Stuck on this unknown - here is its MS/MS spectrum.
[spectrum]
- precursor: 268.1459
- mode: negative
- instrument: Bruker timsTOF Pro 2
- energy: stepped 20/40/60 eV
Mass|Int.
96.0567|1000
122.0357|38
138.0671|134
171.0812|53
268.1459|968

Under [M-H]-, neutral M equals 268.1459 + 1.0073 = 269.1532 Da.
12 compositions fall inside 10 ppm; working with C16H19N3O (+1.4 ppm; RDBE 9).
Can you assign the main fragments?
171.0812 C12H11O-, loss of C4H7N3
138.0671 C6H8N3O-, loss of C10H10
122.0357 C5H4N3O-, loss of C11H14
96.0567 C4H6N3-, loss of C12H12O
Result: N-(3-methyl-1H-pyrazol-5-yl)-2-(1,2,3,4-tetrahydronaphthalen-2-yl)acetamide | C16H19N3O | Cc1cc(NC(=O)CC2CCc3ccccc3C2)[nH]n1
